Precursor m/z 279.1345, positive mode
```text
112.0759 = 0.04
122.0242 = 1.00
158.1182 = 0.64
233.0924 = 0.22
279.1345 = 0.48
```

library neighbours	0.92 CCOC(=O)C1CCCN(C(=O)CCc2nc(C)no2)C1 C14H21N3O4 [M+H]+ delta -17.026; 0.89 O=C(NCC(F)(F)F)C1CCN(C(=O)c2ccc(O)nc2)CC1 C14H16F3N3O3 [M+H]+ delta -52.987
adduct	[M+H]+
candidate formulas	C14H18N2O4 (+2.0 ppm), C15H14N6 (-2.8 ppm), C12H20F2N2OS (+2.8 ppm), C12H23FN2S2 (-5.2 ppm), C14H19ClN4 (-9.4 ppm); 19 CHNOPSFCl formulas within 10 ppm
formula	C14H18N2O4
precursor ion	C14H19N2O4+
fragments	233.0924 C12H13N2O3+; 158.1182 C8H16NO2+; 122.0242 C6H4NO2+
neutral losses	C2H6O (ethanol) to 233.0924
groups	ester, amide, pyridine, piperidine
smiles	CCOC(=O)C1CCCN(C(=O)c2cccnc2O)C1
instrument	Bruker timsTOF Pro 2
collision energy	20 eV
ccs	161.1
